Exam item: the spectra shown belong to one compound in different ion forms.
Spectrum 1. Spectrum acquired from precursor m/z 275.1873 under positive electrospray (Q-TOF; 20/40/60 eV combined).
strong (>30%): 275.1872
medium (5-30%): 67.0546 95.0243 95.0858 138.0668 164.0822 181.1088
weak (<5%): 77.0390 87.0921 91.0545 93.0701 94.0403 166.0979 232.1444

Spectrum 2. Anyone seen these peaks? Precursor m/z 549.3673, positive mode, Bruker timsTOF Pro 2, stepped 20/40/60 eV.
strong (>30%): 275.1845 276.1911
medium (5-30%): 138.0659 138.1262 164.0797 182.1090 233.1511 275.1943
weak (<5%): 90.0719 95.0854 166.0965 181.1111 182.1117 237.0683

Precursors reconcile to 274.1800 from 275.1873 as [M+H]+, 274.1800 from 549.3673 as [2M+H]+.
Question: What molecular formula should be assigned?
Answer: C15H22N4O
Question: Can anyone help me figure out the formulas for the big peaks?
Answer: from the [M+H]+ precursor, 181.1088 C8H13N4O+; 164.0822 C8H10N3O+; 138.0668 C6H8N3O+; 95.0858 C7H11+; 95.0243 C4H3N2O+
Question: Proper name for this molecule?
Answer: 1-{bicyclo[2.2.1]heptan-2-yl}-4-(1H-pyrazole-3-carbonyl)piperazine
Question: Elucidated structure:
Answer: O=C(c1cc[nH]n1)N1CCN(C2CC3CCC2C3)CC1
